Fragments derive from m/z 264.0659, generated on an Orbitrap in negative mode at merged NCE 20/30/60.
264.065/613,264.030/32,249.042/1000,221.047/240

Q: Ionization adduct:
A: [M-H]-
Q: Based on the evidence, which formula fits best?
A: C16H11NO3
Q: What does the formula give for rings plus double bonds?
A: 12
Q: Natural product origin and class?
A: Alkaloids / Tyrosine alkaloids / Aporphine alkaloids
Q: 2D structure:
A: COc1cc2c3c(cc4ccccc4c3c1O)NC2=O
Q: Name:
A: Piperolactam A
Q: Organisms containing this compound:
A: Piper longum, Houttuynia cordata, Piper sanctum and others
